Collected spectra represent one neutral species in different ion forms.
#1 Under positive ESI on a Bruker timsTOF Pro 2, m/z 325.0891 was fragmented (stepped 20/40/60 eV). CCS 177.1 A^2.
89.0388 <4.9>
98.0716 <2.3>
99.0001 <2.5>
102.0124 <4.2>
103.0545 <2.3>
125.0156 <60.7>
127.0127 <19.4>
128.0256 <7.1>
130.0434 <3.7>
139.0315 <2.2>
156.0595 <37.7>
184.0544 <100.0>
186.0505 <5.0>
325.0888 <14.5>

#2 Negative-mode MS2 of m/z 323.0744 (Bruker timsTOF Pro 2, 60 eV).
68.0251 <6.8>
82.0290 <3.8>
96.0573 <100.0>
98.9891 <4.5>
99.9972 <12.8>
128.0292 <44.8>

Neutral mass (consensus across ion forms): 324.0818 from 325.0891 as [M+H]+; 324.0817 from 323.0744 as [M-H]-
Neutral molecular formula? C14H17ClN4OS. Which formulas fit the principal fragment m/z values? from the [M+H]+ precursor, 184.0544 C7H10N3OS+; 156.0595 C6H10N3S+; 125.0156 C7H6Cl+; 102.0124 C2H4N3S+; 89.0388 C7H5+. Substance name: N-[(4-chlorophenyl)methyl]-2-[(4-ethyl-4H-1,2,4-triazol-3-yl)sulfanyl]propanamide. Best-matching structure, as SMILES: CCn1cnnc1SC(C)C(=O)NCc1ccc(Cl)cc1.
